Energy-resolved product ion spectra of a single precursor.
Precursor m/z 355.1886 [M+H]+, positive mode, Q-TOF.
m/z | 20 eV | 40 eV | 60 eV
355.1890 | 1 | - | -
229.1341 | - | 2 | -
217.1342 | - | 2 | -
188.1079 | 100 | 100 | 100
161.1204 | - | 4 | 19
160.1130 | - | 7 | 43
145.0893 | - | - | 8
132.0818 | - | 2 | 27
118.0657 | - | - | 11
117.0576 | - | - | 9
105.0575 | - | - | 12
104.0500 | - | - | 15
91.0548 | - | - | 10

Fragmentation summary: 188.1079 C12H14NO+, 161.1204 C11H15N+, 160.1130 C11H14N+, 132.0818 C9H10N+, 118.0657 C8H8N+, 105.0575 C7H7N+, 104.0500 C7H6N+
Formula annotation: C18H22N6O2
What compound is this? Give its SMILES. NC(=O)c1cn(C2CN(C(=O)c3ccc(N4CCCCC4)cc3)C2)nn1
